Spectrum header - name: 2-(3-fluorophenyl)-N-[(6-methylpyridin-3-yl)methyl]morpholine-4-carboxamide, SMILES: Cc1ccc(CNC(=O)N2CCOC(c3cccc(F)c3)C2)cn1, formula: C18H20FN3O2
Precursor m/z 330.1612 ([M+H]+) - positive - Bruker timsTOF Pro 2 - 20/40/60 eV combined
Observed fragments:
mz,intensity,formula
106.065,5,C7H8N+
107.073,27,C7H9N+
149.071,100,C8H9N2O+
182.098,2,C10H13FNO+
330.163,77,C18H21FN3O2+
